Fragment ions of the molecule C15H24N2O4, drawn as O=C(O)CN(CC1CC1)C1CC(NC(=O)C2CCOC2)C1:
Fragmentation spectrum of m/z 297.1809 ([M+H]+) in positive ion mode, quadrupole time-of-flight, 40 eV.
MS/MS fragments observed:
68.0502 = 4%;
70.0665 = 100%;
71.0505 = 19%;
82.0657 = 35%;
96.0442 = 4%;
98.0611 = 11%;
98.0965 = 3%;
99.0450 = 57%;
120.0818 = 7%;
128.0715 = 26%;
150.0922 = 4%;
168.1028 = 66%
